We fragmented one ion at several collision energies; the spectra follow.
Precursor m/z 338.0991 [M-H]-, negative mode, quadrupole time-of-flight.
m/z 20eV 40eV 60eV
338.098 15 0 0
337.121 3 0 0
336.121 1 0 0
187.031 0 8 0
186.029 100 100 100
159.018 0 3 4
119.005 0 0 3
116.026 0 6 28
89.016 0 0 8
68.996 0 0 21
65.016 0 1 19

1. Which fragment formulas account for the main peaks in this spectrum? 186.029 C7H3F3N3-; 116.026 C6H2N3-; 68.996 CF3-
2. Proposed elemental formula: C13H12F3N7O
3. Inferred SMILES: CCn1nncc1CNC(=O)c1cc2nccc(C(F)(F)F)n2n1
